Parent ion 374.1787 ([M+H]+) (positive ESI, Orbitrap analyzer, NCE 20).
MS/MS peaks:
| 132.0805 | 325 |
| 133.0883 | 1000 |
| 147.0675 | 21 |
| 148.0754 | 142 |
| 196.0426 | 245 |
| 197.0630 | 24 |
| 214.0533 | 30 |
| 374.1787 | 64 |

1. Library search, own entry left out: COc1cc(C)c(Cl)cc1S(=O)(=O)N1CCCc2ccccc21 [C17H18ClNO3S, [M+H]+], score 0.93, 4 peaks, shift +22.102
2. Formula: C21H27NO3S
3. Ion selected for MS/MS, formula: C21H28NO3S+
4. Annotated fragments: 214.0533 C9H12NO3S+; 196.0426 C9H10NO2S+; 133.0883 C9H11N+; 132.0805 C9H10N+
5. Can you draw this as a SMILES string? CCOc1cc(C)c(C(C)C)cc1S(=O)(=O)N1CCCc2ccccc21
6. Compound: 2-(3,4-dihydro-1(2H)-quinolinylsulfonyl)-4-isopropyl-5-methylphenyl ethyl ether
